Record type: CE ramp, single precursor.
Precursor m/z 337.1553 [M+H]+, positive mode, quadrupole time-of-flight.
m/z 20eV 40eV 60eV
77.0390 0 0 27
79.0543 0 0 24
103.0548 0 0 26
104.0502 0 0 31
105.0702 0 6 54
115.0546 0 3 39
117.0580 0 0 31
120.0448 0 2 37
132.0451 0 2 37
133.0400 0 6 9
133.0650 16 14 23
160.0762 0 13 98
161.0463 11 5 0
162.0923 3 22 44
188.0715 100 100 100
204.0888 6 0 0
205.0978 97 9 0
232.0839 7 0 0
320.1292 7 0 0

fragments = 205.0978 C11H13N2O2+; 188.0715 C11H10NO2+; 162.0923 C10H12NO+; 161.0463 C9H7NO2+; 160.0762 C10H10NO+; 133.0650 C9H9O+; 132.0451 C8H6NO+; 120.0448 C7H6NO+
formula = C20H20N2O3
smiles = O=C(NC1c2ccccc2CC1O)c1ccc(N2CCCC2=O)cc1
